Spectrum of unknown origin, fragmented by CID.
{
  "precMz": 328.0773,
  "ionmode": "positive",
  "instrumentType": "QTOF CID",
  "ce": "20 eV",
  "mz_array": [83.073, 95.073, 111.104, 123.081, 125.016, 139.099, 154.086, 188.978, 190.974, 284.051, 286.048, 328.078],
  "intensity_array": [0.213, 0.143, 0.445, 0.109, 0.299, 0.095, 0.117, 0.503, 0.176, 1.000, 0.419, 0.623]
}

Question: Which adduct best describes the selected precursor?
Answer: [M+H-NH3]+
Question: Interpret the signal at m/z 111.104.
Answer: C7H13N+
Question: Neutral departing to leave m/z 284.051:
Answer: C2H4O
Question: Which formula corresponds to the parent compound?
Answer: C15H21ClN2O3S
Question: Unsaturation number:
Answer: 6
Question: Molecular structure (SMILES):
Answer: c1(S(=O)(=O)N2CCCC(CC(N)=O)CC2)ccc(Cl)cc1C
